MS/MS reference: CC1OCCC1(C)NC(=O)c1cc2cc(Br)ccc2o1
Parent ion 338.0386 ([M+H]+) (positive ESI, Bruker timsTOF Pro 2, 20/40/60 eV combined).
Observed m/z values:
+++ >30%: 99.0808 166.9493 222.9392 239.9659 338.0388 | ++ 5-30%: 118.0417
CCS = 171.7
